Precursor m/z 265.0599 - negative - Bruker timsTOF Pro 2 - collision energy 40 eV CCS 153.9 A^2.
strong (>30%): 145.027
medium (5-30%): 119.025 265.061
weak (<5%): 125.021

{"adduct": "[M-H]-", "formula": "C13H9F3N2O", "fragments": "145.027 C7H4F3-; 119.025 C6H3N2O-", "rdbe": "9", "groups": "amide; benzene ring; pyridine; trifluoromethyl", "smiles": "O=C(Nc1ccncc1)c1cccc(C(F)(F)F)c1", "name": "N-(pyridin-4-yl)-3-(trifluoromethyl)benzamide"}
